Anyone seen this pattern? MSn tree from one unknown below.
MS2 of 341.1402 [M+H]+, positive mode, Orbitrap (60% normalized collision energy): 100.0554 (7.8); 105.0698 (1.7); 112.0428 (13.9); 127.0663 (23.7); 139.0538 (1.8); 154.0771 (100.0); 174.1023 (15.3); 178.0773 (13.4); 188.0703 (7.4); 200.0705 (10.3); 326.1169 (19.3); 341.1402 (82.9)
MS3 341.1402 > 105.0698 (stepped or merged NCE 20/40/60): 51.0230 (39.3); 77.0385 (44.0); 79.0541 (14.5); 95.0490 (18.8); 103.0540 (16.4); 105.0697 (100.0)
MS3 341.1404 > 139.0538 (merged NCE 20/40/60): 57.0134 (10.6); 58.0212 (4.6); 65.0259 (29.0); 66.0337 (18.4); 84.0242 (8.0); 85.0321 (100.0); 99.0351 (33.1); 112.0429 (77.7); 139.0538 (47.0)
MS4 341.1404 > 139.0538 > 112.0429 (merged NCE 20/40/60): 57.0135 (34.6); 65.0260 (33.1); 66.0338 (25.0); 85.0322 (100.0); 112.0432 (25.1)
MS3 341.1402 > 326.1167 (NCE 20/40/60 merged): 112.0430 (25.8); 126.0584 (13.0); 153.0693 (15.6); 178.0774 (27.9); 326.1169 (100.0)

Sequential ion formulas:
C18H18FN4O2+ -(CH3)-> C17H15FN4O2+
Q: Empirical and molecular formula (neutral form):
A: C18H17FN4O2
Q: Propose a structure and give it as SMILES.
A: CCc1ncnc(N2CC3C(=O)N(c4ccccc4)C(=O)C3C2)c1F
